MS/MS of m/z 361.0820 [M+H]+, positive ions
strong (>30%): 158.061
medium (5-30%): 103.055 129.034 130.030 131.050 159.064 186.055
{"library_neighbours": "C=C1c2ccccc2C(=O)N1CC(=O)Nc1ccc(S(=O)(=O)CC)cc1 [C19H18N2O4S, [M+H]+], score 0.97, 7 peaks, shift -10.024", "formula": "C18H14F2N2O2S", "rdbe": "12", "smiles": "C=C1c2ccccc2C(=O)N1CC(=O)Nc1ccc(SC(F)F)cc1", "name": "N-{4-[(difluoromethyl)sulfanyl]phenyl}-2-(1-methylidene-3-oxo-2,3-dihydro-1H-isoindol-2-yl)acetamide", "instrument": "Bruker timsTOF Pro 2", "collision_energy": "20/40/60 eV combined", "ccs": "178.5"}
